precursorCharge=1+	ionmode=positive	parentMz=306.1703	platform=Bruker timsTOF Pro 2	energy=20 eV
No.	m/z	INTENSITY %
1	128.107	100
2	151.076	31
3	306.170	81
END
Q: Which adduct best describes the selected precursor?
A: [M+H]+
Q: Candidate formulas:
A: C17H23NO4 (+1.0 ppm), C15H28FNS2 (-5.6 ppm), C10H20FN7O3 (+6.1 ppm); 18 CHNOPSFCl formulas within 10 ppm
Q: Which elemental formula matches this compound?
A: C17H23NO4
Q: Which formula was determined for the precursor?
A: C17H24NO4+
Q: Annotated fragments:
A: 151.076 C9H11O2+, 128.107 C7H14NO+
Q: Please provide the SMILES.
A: COc1ccc(CC(=O)N2CCOC3CCCC32)cc1OC
